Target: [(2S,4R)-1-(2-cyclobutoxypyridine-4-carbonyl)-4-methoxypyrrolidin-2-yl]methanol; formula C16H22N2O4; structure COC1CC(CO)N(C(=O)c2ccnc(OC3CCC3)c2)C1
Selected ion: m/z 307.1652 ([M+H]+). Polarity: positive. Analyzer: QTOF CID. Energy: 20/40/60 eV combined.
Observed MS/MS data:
66.0334 (4, C4H4N+), 80.0491 (3, C5H6N+), 82.0649 (8, C5H8N+), 94.0289 (18, C5H4NO+), 114.0913 (3, C6H12NO+), 122.0239 (36, C6H4NO2+), 140.0346 (6, C6H6NO3+), 203.0822 (3, C11H11N2O2+), 221.0928 (6, C11H13N2O3+), 235.1082 (12, C12H15N2O3+), 253.1190 (100, C12H17N2O4+), 307.1659 (27, C16H23N2O4+)
CCS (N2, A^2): 175.0
